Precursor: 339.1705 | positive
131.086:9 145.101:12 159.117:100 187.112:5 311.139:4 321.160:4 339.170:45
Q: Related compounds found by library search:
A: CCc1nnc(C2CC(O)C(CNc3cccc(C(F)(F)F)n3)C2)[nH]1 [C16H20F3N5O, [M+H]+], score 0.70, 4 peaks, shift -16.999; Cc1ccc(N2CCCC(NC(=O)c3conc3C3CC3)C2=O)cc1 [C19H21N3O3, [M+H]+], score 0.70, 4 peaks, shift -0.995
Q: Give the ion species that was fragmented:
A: [M+H]+
Q: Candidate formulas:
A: C20H22N2O3 (+0.5 ppm), C14H23N6O2P (+3.6 ppm), C10H23FN8O2S (-4.9 ppm), C16H26N4S2 (+9.9 ppm); 45 CHNOPSFCl formulas within 10 ppm
Q: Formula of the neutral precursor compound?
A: C20H22N2O3
Q: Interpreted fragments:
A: 321.160 C20H21N2O2+, 311.139 C18H19N2O3+, 187.112 C13H15O+, 159.117 C12H15+, 145.101 C11H13+, 131.086 C10H11+
Q: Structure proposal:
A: C1(C(=O)NCc2ccc([N+](=O)[O-])cc2)(c2cc(C)cc(C)c2)CCC1
Q: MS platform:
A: Bruker timsTOF Pro 2
Q: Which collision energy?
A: 20 eV
Q: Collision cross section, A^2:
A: 189.4
